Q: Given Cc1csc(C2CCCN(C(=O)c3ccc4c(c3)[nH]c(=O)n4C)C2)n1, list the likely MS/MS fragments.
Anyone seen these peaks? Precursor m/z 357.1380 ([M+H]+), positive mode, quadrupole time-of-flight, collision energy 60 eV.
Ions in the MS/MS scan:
147.056 100 C8H7N2O+
119.061 51 C7H7N2+
175.051 39 C9H7N2O2+
92.050 15 C6H6N+
